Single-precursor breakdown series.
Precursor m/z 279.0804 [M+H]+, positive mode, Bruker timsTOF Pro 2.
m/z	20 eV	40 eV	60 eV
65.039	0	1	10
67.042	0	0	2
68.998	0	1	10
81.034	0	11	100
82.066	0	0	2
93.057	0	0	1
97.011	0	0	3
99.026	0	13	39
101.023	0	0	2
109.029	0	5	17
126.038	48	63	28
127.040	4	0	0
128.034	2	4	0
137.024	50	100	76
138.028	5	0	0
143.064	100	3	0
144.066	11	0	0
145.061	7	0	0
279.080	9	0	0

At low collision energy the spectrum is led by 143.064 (C6H11N2S+); at high energy, 81.034 (C5H5O+) takes over.
Formula: C13H14N2O3S
Smiles: CCc1cnc(CNC(=O)c2ccc(O)cc2O)s1
